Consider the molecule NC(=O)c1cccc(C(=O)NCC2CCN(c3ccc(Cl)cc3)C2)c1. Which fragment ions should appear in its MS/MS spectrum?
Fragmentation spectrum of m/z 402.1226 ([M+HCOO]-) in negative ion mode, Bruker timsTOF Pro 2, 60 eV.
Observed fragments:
120.045 999
126.012 62
152.028 43
163.054 34
190.048 31
314.117 43
CCS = 199.3
